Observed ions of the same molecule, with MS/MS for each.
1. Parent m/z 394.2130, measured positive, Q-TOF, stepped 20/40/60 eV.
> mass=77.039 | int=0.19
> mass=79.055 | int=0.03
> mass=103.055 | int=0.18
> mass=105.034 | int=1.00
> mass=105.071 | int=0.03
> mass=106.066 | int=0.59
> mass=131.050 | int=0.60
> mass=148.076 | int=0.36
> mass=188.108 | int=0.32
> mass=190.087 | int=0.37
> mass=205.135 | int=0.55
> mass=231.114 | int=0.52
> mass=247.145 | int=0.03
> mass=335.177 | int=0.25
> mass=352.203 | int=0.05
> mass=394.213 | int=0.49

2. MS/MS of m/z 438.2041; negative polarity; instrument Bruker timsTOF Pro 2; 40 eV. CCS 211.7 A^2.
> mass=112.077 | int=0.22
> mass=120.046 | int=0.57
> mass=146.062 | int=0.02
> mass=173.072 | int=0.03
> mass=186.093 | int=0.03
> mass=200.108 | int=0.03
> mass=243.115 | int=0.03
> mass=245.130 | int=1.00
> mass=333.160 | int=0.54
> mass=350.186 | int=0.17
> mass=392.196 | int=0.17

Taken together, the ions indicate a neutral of 393.2057 from 394.2130 as [M+H]+, 393.2059 from 438.2041 as [M+HCOO]-.
Q: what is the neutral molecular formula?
C23H27N3O3
Determine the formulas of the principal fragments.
from the [M+HCOO]- precursor, 350.186 C21H24N3O2-, 333.160 C21H21N2O2-, 245.130 C14H17N2O2-, 120.046 C7H6NO-, 112.077 C6H10NO-
Top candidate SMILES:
CC(=O)NC(CC(=O)NC1CCN(C(=O)c2ccccc2)CC1)c1ccccc1
